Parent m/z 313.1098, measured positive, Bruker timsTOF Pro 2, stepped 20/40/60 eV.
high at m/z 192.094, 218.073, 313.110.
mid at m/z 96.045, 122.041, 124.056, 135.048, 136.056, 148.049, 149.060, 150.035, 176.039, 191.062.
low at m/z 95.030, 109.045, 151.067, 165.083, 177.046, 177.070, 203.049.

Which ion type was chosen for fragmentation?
[M+H]+
Looking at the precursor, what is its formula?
C16H14FN4O2+
Deduce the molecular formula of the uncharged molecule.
C16H13FN4O2
Rings/DBs:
12
Report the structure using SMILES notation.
Cn1cnc(-c2ccc(F)cc2)c1NC(=O)c1ncccc1O
